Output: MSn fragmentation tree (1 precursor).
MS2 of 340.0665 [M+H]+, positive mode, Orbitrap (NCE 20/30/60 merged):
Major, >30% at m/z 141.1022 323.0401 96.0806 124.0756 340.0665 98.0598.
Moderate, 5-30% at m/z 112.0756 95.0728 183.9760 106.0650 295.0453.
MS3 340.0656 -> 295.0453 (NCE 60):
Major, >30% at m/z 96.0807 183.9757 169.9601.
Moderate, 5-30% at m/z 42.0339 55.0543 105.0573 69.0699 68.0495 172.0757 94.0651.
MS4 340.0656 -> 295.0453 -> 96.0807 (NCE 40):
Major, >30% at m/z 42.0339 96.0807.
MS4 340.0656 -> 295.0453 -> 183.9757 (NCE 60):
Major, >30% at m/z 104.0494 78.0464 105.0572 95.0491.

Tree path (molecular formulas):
C14H19BrN3O2+ -(CH3NO)-> C13H16BrN2O+ -(C7H6BrNO)-> C6H10N+
C14H19BrN3O2+ -(CH3NO)-> C13H16BrN2O+ -(C6H9NO)-> C7H7BrN+
- Chemical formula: C14H18BrN3O2
- Molecular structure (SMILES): NC(=O)C1CCN(CC(=O)Nc2ccc(Br)cc2)CC1
